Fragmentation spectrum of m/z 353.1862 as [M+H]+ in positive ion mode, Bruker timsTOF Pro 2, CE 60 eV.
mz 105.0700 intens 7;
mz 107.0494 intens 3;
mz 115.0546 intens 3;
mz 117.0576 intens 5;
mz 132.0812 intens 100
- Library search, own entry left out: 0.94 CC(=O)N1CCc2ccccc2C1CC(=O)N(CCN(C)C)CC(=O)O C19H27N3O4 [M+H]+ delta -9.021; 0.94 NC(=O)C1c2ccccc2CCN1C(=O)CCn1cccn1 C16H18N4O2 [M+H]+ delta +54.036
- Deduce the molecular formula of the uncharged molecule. C21H24N2O3
- Proposed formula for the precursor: C21H25N2O3+
- Assign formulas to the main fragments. 132.0812 C9H10N+, 117.0576 C8H7N+, 107.0494 C7H7O+, 105.0700 C8H9+
- Annotation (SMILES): CC(=O)N1CCc2ccccc2C1CC(=O)N(C)Cc1cccc(O)c1
